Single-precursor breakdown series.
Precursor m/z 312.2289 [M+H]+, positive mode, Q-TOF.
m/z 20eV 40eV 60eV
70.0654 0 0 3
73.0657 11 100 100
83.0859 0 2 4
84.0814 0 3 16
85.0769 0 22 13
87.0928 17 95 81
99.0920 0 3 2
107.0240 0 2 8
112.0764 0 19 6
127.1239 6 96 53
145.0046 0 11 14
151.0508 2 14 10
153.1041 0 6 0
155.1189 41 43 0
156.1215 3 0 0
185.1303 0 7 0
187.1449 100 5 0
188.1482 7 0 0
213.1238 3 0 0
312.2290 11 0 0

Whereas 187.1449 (C9H19N2O2+) is the most intense fragment under gentle conditions, 73.0657 (C4H9O+) prevails under harsh ones.
Q: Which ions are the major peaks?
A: 187.1449 C9H19N2O2+, 155.1189 C8H15N2O+, 151.0508 C7H7N2O2+, 127.1239 C7H15N2+, 112.0764 C6H10NO+, 87.0928 C4H11N2+, 85.0769 C4H9N2+, 84.0814 C5H10N+
Q: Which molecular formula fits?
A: C16H29N3O3
Q: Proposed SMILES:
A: COC(C)(C)C(=O)N1CCN(C(=O)NC2CCCCC2)CC1
